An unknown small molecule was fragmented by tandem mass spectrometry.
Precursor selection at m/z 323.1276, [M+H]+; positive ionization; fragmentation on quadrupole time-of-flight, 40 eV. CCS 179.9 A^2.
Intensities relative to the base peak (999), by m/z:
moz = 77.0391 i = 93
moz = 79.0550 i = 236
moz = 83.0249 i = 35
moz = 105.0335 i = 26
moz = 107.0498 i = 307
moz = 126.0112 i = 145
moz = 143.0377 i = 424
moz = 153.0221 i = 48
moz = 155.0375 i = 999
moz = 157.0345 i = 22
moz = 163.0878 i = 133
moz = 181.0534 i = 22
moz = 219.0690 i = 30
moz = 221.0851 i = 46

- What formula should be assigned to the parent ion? C15H20ClN4O2+
- Mass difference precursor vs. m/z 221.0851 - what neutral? C3H6N2O2
- State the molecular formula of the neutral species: C15H19ClN4O2
- Count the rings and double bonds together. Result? 8
- Functional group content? alcohol, aniline nitrogen, pyridine, aryl chloride
- Translate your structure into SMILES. Cc1noc(C2CC(O)C(CNc3nccc(C)c3Cl)C2)n1
- Name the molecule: (1R,2R,4S)-2-{[(3-chloro-4-methylpyridin-2-yl)amino]methyl}-4-(3-methyl-1,2,4-oxadiazol-5-yl)cyclopentan-1-ol
